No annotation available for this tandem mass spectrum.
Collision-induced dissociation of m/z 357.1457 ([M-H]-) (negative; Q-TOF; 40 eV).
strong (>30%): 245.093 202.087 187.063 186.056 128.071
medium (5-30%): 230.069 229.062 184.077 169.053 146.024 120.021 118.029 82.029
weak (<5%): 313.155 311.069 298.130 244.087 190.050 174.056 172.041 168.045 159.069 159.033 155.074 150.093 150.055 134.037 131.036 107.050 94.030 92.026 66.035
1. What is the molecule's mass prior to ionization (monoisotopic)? 358.1529
2. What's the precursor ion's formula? C19H21N2O5-
3. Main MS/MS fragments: 245.093 C13H13N2O3-, 230.069 C12H10N2O3-, 202.087 C12H12NO2-, 186.056 C11H8NO2-, 184.077 C12H10NO-, 169.053 C11H7NO-, 128.071 C6H10NO2-, 120.021 C7H4O2-
4. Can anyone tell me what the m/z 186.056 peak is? C11H8NO2-
5. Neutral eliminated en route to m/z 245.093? C6H8O2
6. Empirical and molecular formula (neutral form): C19H22N2O5
7. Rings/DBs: 10
8. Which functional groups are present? carboxylic acid, amide, methoxy, benzene ring, pyrrolidine
9. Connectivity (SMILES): COc1ccc(-c2cnc(CCC(=O)N3CCC(C)(C(=O)O)C3)o2)cc1
